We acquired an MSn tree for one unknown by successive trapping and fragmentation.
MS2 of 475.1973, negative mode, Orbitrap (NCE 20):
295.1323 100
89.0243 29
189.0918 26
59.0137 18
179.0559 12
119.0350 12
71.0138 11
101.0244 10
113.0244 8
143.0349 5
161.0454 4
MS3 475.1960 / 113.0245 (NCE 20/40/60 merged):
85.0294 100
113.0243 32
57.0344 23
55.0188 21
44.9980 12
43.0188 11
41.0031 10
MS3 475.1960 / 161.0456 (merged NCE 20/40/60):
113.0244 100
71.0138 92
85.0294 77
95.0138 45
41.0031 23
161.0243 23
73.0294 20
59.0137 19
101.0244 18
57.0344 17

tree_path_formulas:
C25H31O9-, minus C20H26O6 gives C5H5O3-
C25H31O9-, minus C19H22O4 gives C6H9O5-
ADDUCT: [M-H]-
FORMULA: C25H32O9
CLASS: Linear diarylheptanoids
SMILES: O=C(CCc1ccc(O)cc1)CC(CCc1ccc(O)cc1)OC1OC(CO)C(O)C(O)C1O
NAME: 1,7-bis(4-hydroxyphenyl)-5-[(2R,3R,4S,5S,6R)-3,4,5-trihydroxy-6-(hydroxymethyl)oxan-2-yl]oxyheptan-3-one
